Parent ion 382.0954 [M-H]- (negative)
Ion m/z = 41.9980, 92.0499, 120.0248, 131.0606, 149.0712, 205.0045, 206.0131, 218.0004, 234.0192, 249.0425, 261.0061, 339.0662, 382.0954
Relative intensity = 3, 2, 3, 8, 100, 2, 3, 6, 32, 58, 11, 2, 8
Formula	C20H18ClN3O3
Fragments	261.0061 C12H6ClN2O3-, 249.0425 C12H10ClN2O2-, 149.0712 C8H9N2O-
Smiles	COc1ccc(-c2ccc(C=NNC(=O)CNc3ccccc3)o2)cc1Cl
Instrument	Orbitrap ID-X
Collision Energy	NCE 30
